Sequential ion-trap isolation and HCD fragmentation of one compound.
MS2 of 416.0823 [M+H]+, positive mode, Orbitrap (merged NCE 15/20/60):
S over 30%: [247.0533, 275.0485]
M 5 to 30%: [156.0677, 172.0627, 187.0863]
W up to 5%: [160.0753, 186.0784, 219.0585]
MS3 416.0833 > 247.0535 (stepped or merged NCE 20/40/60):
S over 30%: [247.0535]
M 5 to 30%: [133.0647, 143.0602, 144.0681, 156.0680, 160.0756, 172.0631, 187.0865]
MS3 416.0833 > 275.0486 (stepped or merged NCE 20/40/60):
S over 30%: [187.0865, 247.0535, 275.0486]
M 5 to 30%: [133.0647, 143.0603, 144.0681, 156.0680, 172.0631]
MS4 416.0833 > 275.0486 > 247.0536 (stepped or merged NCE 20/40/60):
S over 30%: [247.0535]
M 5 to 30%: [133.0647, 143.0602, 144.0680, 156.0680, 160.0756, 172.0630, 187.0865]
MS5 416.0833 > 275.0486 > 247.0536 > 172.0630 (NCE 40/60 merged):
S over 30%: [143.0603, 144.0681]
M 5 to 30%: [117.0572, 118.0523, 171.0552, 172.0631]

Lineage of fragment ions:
C20H19ClN3O3S+ -(C8H8ClNO)-> C12H11N2O2S+
C20H19ClN3O3S+ -(C7H8ClN)-> C13H11N2O3S+ -(CO)-> C12H11N2O2S+ -(C2H3OS)-> C10H8N2O+
Molecular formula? C20H18ClN3O3S
What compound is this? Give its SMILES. COc1ccc(-n2ccnc(SCC(=O)NCc3ccccc3Cl)c2=O)cc1
